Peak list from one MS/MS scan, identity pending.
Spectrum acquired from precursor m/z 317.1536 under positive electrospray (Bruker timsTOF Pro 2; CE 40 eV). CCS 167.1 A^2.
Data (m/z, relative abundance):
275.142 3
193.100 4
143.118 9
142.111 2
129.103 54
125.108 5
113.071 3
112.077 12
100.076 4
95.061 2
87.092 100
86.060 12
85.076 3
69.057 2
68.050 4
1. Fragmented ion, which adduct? [M+H]+
2. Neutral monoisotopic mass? 316.1457
3. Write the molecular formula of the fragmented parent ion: C14H25N2O4S+
4. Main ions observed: 143.118 C7H15N2O+; 129.103 C6H13N2O+; 112.077 C6H10NO+; 87.092 C4H11N2+; 86.060 C4H8NO+
5. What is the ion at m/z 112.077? C6H10NO+
6. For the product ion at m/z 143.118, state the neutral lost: C7H10O3S
7. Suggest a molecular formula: C14H24N2O4S
8. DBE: 4
9. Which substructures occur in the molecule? amide, piperazine
10. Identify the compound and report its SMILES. CC(=O)N1CCN(C(=O)C(C)S(=O)(=O)C2CCCC2)CC1
